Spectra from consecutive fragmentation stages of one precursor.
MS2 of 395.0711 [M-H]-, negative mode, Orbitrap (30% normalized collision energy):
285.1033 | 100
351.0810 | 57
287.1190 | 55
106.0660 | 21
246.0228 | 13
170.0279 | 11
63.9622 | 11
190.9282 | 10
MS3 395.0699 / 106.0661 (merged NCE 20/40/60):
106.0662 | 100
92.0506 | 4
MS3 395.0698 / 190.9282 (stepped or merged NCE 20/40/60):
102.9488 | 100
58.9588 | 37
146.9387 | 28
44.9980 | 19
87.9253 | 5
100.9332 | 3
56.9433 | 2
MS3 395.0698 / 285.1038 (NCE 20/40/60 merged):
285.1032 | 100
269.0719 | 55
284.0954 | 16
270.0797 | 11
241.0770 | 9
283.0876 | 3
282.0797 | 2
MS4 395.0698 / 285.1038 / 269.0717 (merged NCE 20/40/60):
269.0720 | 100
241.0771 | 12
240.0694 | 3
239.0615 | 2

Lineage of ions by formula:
C20H15N2O5S-, minus C13H7NO5S gives C7H8N-
1. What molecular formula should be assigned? C20H16N2O5S
2. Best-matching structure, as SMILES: CN1C(=O)c2cccc3c(S(=O)(=O)N(C)c4ccccc4C(=O)O)ccc1c23
